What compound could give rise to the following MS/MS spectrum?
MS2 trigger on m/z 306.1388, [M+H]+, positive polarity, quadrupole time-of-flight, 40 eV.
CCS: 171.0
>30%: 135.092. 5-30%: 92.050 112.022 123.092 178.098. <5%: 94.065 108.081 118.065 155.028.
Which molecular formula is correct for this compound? C14H19N5OS. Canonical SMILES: Cc1cnc(CNC(=O)NCc2cccnc2N(C)C)s1. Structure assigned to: 1-{[2-(dimethylamino)pyridin-3-yl]methyl}-3-[(5-methyl-1,3-thiazol-2-yl)methyl]urea.
